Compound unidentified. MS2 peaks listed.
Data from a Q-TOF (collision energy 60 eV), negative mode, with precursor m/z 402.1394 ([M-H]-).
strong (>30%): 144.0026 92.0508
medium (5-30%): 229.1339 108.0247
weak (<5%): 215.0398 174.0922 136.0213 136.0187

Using [M-H]-, the arithmetic 402.1394 + 1.0073 gives 403.1467 Da for M.
Of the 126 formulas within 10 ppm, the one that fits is C21H23ClFN3O2 (+1.0 ppm, RDBE 11).
Product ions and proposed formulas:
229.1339 C14H17N2O-, loss of C7H5ClFNO
144.0026 C6H4ClFN-, loss of C15H18N2O2
108.0247 C6H3FN-, loss of C15H19ClN2O2
92.0508 C6H6N-, loss of C15H16ClFN2O2
Pieces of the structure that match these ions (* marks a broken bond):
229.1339 *C(C)N1CCC(C(=O)Nc2ccccc2)CC1
144.0026 *Nc1ccc(F)cc1Cl
108.0247 *Nc1ccc(F)cc1*
92.0508 *Nc1ccccc1
With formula C21H23ClFN3O2, the structure that explains the spectrum is CC(C(=O)Nc1ccc(F)cc1Cl)N1CCC(C(=O)Nc2ccccc2)CC1.
